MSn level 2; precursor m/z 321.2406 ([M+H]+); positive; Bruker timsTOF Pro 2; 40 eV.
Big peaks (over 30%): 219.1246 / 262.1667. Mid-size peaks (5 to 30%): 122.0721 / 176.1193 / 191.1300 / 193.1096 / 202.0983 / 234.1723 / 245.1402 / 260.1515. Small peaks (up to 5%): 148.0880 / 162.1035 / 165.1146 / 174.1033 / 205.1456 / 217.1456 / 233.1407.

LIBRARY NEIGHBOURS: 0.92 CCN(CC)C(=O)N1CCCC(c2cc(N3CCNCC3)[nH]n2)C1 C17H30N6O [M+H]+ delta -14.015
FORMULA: C16H28N6O
FRAGMENTS: 262.1667 C13H20N5O+; 260.1515 C13H18N5O+; 234.1723 C12H20N5+; 219.1246 C11H15N4O+; 193.1096 C9H13N4O+
SMILES: CCN(C)C(=O)N1CCCC(c2cc(N3CCNCC3)[nH]n2)C1
